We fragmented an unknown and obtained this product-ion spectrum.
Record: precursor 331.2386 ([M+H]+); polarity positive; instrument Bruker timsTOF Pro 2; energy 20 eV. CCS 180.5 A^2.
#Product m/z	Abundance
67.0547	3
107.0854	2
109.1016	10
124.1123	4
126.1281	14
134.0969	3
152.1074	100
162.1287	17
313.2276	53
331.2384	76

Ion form [M+H]+; neutral M computed as 331.2386 - 1.0073 = 330.2313.
A 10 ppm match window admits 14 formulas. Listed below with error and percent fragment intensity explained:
C17H31FN2O3 -1.7 ppm, 65%
C20H30N2O2 +1.8 ppm, 100%
C13H27FN8O +6.5 ppm, 100%
C17H34N2O2S -8.4 ppm, 65%
Equal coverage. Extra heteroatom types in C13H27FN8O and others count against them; C20H30N2O2 stands (+1.8 ppm, RDBE 7).
Fragment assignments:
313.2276 C20H29N2O+, loss of water (H2O)
162.1287 C11H16N+, loss of C9H15NO2
152.1074 C9H14NO+, loss of C11H17NO
126.1281 C8H16N+, loss of C12H15NO2
124.1123 C8H14N+, loss of C12H17NO2
109.1016 C8H13+, loss of C12H18N2O2
Assign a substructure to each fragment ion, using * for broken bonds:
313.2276 *C(C)CC(CNC(=O)N1CCCC1C1CCC1)c1ccccc1
162.1287 *NCC(CC(*)C)c1ccccc1
152.1074 *C(=O)N1CCCC1C1CCC1
126.1281 *N1CCCC1C1CCC1
The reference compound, CC(O)CC(CNC(=O)N1CCCC1C1CCC1)c1ccccc1, has the formula C20H30N2O2.
